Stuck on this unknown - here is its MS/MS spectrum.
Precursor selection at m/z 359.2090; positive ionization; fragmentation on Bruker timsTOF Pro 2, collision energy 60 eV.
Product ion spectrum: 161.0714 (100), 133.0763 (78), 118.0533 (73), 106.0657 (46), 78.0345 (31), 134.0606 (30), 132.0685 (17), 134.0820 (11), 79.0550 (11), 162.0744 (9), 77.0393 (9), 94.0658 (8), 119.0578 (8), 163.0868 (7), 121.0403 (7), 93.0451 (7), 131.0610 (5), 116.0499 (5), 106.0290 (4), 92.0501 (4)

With [M+H]+ as the ion type, we get M = 359.2090 - 1.0073 = 358.2017.
43 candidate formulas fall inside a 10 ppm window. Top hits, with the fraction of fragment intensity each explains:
C12H26N10OS +1.5 ppm, 96%
C19H26N4O3 +3.4 ppm, 100%
C13H27N8O2P +6.3 ppm, 98%
C14H24F2N8O -6.7 ppm, 96%
C12H23FN10O2 +7.7 ppm, 98%
Coverage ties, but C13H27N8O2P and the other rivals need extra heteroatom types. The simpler C19H26N4O3 is right (+3.4 ppm; RDBE 9).
Here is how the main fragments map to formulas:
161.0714 C9H9N2O+, loss of C10H18N2O2
134.0606 C8H8NO+, loss of C11H19N3O2
133.0763 C8H9N2+, loss of C11H18N2O3
132.0685 C8H8N2+, loss of C11H19N2O3
118.0533 C7H6N2+, loss of C12H21N2O3
106.0657 C7H8N+, loss of C12H19N3O3
79.0550 C6H7+, loss of C13H20N4O3
78.0345 C5H4N+, loss of C14H23N3O3
77.0393 C6H5+, loss of C13H22N4O3
Bond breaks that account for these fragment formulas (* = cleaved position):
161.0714 *C(=O)c1ccc(NC2CC2)nc1
133.0763 *c1ccc(NC2CC2)nc1
132.0685 *c1ccc(NC2CC2)nc1
78.0345 *c1ccc(*)nc1
Our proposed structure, NC(=O)C1CCC(C2CCN(C(=O)c3ccc(NC4CC4)nc3)CC2)O1, matches the formula C19H26N4O3.
